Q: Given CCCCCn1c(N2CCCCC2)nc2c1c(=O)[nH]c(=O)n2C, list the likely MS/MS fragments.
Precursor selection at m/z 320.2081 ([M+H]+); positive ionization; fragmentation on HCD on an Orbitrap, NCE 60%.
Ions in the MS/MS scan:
strong (>30%): 111.092 121.076 179.129 193.072 200.118 207.124 220.083 234.098 249.122 250.129
medium (5-30%): 69.045 84.081 97.040 113.107 166.048 167.056 180.064 181.059 194.067 248.114
